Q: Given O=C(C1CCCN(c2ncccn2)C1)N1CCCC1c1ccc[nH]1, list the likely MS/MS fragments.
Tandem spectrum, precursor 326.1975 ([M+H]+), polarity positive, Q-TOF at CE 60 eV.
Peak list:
134.072 100 C7H8N3+
162.103 51 C9H12N3+
108.056 44 C5H6N3+
79.029 17 C4H3N2+
97.039 11
80.050 11 C5H6N+
122.072 10 C6H8N3+
120.081 9 C8H10N+
106.040 7 C5H4N3+
103.054 6 C8H7+
120.056 6 C6H6N3+
77.039 5 C6H5+
96.056 5 C4H6N3+
91.055 5 C7H7+
93.070 5 C7H9+
160.087 4 C9H10N3+
Collision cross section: 176.3
